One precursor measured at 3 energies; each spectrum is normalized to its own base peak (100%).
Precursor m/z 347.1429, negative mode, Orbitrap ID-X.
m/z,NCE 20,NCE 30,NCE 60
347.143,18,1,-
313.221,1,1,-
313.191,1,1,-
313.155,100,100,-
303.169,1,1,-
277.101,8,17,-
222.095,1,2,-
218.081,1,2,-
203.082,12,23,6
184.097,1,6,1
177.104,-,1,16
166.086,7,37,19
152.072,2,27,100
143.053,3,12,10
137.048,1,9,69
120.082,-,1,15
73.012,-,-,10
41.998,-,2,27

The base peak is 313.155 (C18H21N2O3-) when the collision energy is low and 152.072 (C8H10NO2-) when it is high.
Precursor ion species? [M-H]-
Which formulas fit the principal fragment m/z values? 313.155 C18H21N2O3-, 277.101 C14H17N2O2S-, 203.082 C11H11N2O2-, 177.104 C10H13N2O-, 166.086 C9H12NO2-, 152.072 C8H10NO2-, 143.053 C7H11OS-, 137.048 C7H7NO2-
What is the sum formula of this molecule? C18H24N2O3S
SMILES: c1(C)c(C)cccc1NC(=O)CN1C(=O)C(CC)SC(CC)C1=O
